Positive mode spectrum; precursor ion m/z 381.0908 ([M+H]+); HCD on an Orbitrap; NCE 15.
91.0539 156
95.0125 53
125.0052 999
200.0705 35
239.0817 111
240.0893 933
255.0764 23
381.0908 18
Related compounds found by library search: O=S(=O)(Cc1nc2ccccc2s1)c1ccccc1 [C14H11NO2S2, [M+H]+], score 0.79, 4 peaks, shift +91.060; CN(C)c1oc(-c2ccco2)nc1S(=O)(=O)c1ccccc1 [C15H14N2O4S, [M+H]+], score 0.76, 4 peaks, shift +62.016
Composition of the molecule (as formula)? C20H16N2O4S
Major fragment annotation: 240.0893 C14H12N2O2+; 239.0817 C14H11N2O2+; 125.0052 C6H5OS+; 91.0539 C7H7+
Which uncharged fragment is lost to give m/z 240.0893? C6H5O2S
Structural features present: sulfone, benzene ring, furan
Give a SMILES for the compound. N(Cc1ccccc1)c1oc(-c2ccco2)nc1S(=O)(=O)c1ccccc1
